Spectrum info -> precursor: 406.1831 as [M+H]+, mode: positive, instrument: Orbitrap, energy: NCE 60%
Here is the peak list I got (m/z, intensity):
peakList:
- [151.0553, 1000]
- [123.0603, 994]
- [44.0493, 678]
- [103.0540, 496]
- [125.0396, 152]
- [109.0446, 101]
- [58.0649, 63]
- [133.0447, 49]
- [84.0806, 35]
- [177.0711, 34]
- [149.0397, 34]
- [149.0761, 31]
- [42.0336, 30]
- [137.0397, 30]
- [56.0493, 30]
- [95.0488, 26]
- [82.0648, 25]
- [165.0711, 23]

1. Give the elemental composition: C22H25F2NO4
2. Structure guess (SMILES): C1Cc2cc(F)ccc2OC1C(O)CNCC(O)C1CCc2cc(F)ccc2O1
3. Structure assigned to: Levonebivolol
